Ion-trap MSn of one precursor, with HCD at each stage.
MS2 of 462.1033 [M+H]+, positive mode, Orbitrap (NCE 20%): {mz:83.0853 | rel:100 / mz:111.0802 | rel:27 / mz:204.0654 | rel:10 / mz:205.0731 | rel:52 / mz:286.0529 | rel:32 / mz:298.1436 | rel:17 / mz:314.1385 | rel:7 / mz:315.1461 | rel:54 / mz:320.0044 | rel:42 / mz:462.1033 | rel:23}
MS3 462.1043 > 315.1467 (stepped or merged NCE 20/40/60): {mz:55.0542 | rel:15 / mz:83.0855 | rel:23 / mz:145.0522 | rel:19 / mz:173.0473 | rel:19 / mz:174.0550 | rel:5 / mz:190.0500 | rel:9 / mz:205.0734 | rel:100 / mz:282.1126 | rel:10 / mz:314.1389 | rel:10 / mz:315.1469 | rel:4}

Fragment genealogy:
C22H24NO6S2+ -(C4H3O2S2)-> C18H21NO4+
Formula: C22H23NO6S2
Smiles: COC(=O)c1c(C)oc2ccc(N(C(=O)C3CCCCC3)S(=O)(=O)c3cccs3)cc12
Name: methyl 5-[(cyclohexylcarbonyl)(2-thienylsulfonyl)amino]-2-methyl-1-benzofuran-3-carboxylate
